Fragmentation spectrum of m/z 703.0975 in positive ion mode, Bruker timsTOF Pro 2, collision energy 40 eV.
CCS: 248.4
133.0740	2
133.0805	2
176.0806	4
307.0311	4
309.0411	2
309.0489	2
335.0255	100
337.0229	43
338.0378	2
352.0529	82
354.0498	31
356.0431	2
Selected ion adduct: [2M+H]+
State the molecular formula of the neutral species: C15H14ClN3O3S
Precursor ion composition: C30H29Cl2N6O6S2+
Title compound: 6-(2-chlorobenzenesulfonamido)-2,3-dihydro-1H-indole-1-carboxamide
Please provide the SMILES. NC(=O)N1CCc2ccc(NS(=O)(=O)c3ccccc3Cl)cc21
